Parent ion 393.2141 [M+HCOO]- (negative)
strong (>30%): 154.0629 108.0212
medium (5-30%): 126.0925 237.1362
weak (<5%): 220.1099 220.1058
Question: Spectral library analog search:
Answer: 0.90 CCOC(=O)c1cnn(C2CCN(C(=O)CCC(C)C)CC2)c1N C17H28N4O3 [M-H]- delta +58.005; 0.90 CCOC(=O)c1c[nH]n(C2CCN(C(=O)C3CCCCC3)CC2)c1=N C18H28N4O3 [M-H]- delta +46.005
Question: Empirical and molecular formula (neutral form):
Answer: C18H28N4O3
Question: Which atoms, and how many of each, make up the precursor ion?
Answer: C19H29N4O5-
Question: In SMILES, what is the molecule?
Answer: CCOC(=O)c1c[nH]n(C2CCN(C(=O)CC3CCCC3)CC2)c1=N
Question: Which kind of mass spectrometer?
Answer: Bruker timsTOF Pro 2
Question: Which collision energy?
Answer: 40 eV
Question: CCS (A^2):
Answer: 207.8
